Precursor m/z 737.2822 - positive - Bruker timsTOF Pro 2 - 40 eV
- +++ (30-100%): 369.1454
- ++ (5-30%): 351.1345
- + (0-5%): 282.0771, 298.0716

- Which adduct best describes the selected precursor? [2M+H]+
- Elemental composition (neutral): C20H20N2O5
- Predicted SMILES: COc1ccc(C(=O)N2CCCC2)cc1NC(=O)c1ccc(C(=O)O)cc1
